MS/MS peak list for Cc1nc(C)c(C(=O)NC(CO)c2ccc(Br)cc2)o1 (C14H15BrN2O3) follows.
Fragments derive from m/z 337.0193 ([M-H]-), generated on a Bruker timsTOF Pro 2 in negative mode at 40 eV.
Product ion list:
78.9192, 100 "Br-"
96.0463, 100 "C5H6NO-"
154.9486, 2 "C6H4Br-"
181.9595, 11 "C7H5BrN-"
307.0103, 3 "C13H12BrN2O2-"
Ion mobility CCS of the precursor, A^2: 174.8
